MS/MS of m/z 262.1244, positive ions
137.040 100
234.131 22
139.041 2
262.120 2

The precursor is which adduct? [M+H-H2O]+. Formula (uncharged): C15H18FNO3. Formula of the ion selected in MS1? C15H17FNO2+. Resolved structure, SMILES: Cc1cc(F)ccc1C(=O)N1CCCC(C)C1C(=O)O. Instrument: Bruker timsTOF Pro 2. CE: 20 eV. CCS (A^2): 154.6.
